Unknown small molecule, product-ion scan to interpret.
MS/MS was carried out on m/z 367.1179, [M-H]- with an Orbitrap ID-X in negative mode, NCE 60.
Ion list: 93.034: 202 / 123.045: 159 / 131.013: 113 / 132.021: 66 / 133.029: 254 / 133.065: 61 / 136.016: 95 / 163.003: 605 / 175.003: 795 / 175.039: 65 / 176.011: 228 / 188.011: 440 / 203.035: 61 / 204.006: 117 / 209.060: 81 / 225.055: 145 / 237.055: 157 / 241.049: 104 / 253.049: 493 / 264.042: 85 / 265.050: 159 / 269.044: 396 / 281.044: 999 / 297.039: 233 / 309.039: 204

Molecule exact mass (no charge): 368.1260. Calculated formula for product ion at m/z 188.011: C10H4O4-. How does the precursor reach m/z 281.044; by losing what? C5H10O. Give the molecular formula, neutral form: C21H20O6. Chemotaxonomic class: Phenylpropanoids and polyketides > Flavonoids > Flavones. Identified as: Icaritin. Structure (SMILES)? COc1ccc(-c2oc3c(CC=C(C)C)c(O)cc(O)c3c(=O)c2O)cc1. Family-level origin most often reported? Berberidaceae.
